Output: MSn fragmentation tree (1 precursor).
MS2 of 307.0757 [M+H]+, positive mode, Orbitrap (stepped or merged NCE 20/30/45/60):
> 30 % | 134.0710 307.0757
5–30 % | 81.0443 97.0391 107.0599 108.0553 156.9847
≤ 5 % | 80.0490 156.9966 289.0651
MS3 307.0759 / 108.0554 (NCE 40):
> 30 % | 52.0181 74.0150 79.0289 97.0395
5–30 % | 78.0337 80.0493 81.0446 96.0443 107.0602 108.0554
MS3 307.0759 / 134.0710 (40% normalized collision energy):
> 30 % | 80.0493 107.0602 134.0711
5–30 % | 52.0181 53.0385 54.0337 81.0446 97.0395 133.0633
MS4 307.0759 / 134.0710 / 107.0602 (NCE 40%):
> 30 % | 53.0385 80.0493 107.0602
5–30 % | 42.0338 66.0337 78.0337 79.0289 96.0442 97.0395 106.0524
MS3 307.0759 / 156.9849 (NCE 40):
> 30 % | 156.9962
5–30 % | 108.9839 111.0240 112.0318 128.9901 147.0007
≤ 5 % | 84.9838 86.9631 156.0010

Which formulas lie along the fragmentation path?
C14H13ClFN4O+, minus C9H7ClFNO gives C5H6N3+
C14H13ClFN4O+, minus C7H5ClFNO gives C7H8N3+, minus CHN gives C6H7N2+
C14H13ClFN4O+, minus C7H10N4 gives C7H3ClFO+
Formula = C14H12ClFN4O
Smiles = O=C(NC1CN(c2cnccn2)C1)c1cc(F)cc(Cl)c1
